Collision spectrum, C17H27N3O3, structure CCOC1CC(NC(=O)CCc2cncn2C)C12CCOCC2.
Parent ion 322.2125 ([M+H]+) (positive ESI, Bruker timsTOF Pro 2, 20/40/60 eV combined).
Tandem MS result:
'77.038' '2' <C6H5+>
'93.070' '3' <C7H9+>
'95.060' '42' <C5H7N2+>
'109.076' '10' <C6H9N2+>
'123.080' '2' <C8H11O+>
'137.071' '30' <C7H9N2O+>
'154.098' '4' <C7H12N3O+>
'180.113' '11' <C9H14N3O+>
'246.160' '2' <C14H20N3O+>
'250.155' '5' <C13H20N3O2+>
'276.170' '4' <C15H22N3O2+>
'322.213' '100' <C17H28N3O3+>
Collision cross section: 174.0
